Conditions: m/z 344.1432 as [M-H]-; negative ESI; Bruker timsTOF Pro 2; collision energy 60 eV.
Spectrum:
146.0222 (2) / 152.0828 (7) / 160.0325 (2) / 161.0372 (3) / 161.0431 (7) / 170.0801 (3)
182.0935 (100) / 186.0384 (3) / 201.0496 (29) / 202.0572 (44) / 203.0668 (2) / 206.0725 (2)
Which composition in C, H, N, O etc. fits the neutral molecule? C18H23N3O2S
Detected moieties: amide, tertiary amine, benzene ring, morpholine, thiazole
Structure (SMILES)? CCc1ccc(-c2csc(NC(=O)C3COCCN3CC)n2)cc1
